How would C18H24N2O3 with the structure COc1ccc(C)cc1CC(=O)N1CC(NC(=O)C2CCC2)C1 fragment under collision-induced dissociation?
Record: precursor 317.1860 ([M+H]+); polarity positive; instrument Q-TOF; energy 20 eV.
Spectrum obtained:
# big peaks, > 30 %
155.1184 [C8H15N2O+], 317.1863 [C18H25N2O3+]
# mid-size peaks, 5–30 %
135.0810 [C9H11O+], 138.0919 [C8H12NO+], 156.1020, 236.1288
# small peaks, ≤ 5 %
217.1336 [C13H17N2O+], 235.1442 [C13H19N2O2+], 299.1764 [C18H23N2O2+]
Ion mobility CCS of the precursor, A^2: 179.1
